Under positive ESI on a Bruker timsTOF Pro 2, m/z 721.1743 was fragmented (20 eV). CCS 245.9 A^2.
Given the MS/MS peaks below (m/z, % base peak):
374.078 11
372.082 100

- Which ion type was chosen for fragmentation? [2M+Na]+
- Determine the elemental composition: C16H19N3O2S2
- Precursor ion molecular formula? C32H38N6NaO4S4+
